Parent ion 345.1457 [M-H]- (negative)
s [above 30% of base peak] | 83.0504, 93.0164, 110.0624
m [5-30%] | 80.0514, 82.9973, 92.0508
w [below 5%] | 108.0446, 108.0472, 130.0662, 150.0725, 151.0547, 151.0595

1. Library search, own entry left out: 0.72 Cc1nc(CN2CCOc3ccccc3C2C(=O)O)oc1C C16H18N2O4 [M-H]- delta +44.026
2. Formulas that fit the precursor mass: C16H24F2N2O2S (+0.9 ppm), C11H28ClN4O4P (-2.0 ppm), C10H26N4O7S (+2.2 ppm), C13H23ClN6O3 (+2.8 ppm), C9H21F3N8OS (+5.4 ppm); 68 CHNOPSFCl formulas within 10 ppm
3. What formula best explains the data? C16H24F2N2O2S
4. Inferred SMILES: C(F)(F)C1(C)CN(C(=O)NC(CC(C)C)c2cccs2)CCO1
5. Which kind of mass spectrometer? Bruker timsTOF Pro 2
6. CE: 40 eV
7. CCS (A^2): 180.6
